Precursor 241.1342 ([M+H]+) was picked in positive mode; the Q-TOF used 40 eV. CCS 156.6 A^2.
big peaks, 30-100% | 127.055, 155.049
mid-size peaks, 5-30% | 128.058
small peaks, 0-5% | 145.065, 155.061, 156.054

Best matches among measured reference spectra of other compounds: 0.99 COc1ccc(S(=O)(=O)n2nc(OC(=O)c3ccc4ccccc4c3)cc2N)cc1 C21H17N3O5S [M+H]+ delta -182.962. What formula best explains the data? C15H16N2O. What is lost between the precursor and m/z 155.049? C4H10N2. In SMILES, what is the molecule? c1cc(C(=O)N2CCNCC2)cc2ccccc12.
